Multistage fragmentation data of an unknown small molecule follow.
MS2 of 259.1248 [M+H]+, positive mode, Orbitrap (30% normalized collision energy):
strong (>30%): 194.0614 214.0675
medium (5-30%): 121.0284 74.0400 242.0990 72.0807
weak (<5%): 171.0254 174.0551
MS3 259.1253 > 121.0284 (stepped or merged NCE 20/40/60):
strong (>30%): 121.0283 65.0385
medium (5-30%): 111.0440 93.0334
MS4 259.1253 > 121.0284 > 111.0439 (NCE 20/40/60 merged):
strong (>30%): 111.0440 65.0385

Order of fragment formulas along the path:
C12H17F2N2O2+ -(C5H12F2N2)-> C7H5O2+
Q: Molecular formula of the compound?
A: C12H16F2N2O2
Q: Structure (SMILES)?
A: C(F)(F)Oc1ccccc1C(=O)NCCNCC
